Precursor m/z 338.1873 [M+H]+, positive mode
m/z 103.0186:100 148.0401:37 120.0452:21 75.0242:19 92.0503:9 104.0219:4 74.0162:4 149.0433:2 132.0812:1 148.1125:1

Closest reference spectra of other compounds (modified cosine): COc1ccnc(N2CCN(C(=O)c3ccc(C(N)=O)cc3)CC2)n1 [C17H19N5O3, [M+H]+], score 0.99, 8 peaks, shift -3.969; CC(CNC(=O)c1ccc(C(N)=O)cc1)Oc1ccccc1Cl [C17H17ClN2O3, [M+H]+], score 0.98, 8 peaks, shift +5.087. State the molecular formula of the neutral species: C20H23N3O2. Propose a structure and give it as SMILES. Cc1cccc(N2CCN(C(=O)c3ccc(C(N)=O)cc3)CC2)c1C. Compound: 4-[4-(2,3-dimethylphenyl)piperazine-1-carbonyl]benzamide. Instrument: Bruker timsTOF Pro 2. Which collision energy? 60 eV. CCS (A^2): 191.6.
